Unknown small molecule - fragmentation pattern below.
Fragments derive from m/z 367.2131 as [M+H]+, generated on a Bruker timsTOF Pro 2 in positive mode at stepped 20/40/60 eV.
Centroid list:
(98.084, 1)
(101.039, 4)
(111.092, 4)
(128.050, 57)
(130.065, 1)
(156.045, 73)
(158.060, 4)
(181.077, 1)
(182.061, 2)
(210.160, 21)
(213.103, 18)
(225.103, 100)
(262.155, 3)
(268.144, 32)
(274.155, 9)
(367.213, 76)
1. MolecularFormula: C21H26N4O2
2. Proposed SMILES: O=C(CN1CCCN(C(=O)c2cnc3ccccc3c2)CC1)N1CCCC1
3. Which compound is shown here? 1-(pyrrolidin-1-yl)-2-[4-(quinoline-3-carbonyl)-1,4-diazepan-1-yl]ethan-1-one
